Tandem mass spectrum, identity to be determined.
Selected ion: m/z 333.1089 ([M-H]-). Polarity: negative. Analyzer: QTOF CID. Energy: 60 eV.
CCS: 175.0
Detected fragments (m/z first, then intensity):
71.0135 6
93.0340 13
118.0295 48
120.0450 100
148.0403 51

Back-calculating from [M-H]-, 333.1089 + 1.0073 yields a neutral mass of 334.1162 Da.
Even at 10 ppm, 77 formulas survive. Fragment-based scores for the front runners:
C16H18N2O6 -0.9 ppm, 100%
C12H14F4N6O -1.0 ppm, 100%
C17H14N6O2 -4.9 ppm, 100%
Product-ion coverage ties C16H18N2O6 with C17H14N6O2; formula assigned as C16H18N2O6 (-0.9 ppm, RDBE 9).
Fragment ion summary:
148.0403 C8H6NO2-, loss of C8H11NO4
120.0450 C7H6NO-, loss of C9H11NO5
118.0295 C7H4NO-, loss of C9H13NO5
93.0340 C6H5O-, loss of C10H12N2O5
71.0135 C3H3O2-, loss of C13H14N2O4
Portions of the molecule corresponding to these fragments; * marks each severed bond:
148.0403 *N1C(=O)COc2ccccc21
93.0340 *Oc1ccccc1*
71.0135 *CC(*)C(=O)O
So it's O=C(O)C1COCCN1C(=O)CCN1C(=O)COc2ccccc21, which fits C16H18N2O6.
